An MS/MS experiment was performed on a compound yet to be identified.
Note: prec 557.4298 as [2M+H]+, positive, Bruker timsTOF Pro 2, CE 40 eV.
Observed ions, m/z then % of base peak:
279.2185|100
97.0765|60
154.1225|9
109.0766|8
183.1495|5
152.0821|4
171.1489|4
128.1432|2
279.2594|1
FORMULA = C15H26N4O
SMILES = Cc1[nH]nc(C)c1CNC(=O)N1CCC(C)CC(C)C1
